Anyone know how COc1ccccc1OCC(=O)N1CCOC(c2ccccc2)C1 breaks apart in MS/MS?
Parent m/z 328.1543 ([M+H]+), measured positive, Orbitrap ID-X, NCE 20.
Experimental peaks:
- 72.0443[2.9] "C3H6NO+"
- 104.0620[2.1] "C8H8+"
- 125.0596[5.0] "C7H9O2+"
- 137.0596[10.1] "C8H9O2+"
- 146.0963[20.7] "C10H12N+"
- 162.0913[3.0] "C10H12NO+"
- 164.1070[19.3] "C10H14NO+"
- 176.1070[37.6] "C11H14NO+"
- 204.1020[4.6] "C12H14NO2+"
- 205.1098[8.4] "C12H15NO2+"
- 208.0968[2.8] "C11H14NO3+"
- 209.0810[5.4] "C11H13O4+"
- 310.1443[2.3] "C19H20NO3+"
- 328.1543[100.0] "C19H22NO4+"
